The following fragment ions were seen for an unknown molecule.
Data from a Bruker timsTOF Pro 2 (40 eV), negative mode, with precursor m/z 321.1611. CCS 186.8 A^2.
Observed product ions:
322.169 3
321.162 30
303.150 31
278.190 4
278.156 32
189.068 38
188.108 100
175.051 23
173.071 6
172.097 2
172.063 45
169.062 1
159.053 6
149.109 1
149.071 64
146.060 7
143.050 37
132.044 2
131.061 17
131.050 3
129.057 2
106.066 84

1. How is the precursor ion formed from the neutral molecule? [M-H]-
2. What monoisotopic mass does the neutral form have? 322.1681
3. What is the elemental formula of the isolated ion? C20H21N2O2-
4. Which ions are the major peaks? 303.150 C20H19N2O-; 278.156 C19H20NO-; 189.068 C10H9N2O2-; 188.108 C12H14NO-; 172.063 C10H8N2O-; 149.071 C8H9N2O-; 143.050 C10H7O-; 106.066 C7H8N-
5. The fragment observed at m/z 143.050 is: C10H7O-
6. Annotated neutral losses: H2O (water) to 303.150; CHNO (isocyanic acid) to 278.156
7. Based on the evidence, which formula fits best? C20H22N2O2
8. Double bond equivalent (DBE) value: 11
9. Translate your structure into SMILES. Cc1c(NC(=O)CC2CCCc3ccccc32)cccc1C(N)=O
10. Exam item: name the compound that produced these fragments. 2-methyl-3-[2-(1,2,3,4-tetrahydronaphthalen-1-yl)acetamido]benzamide
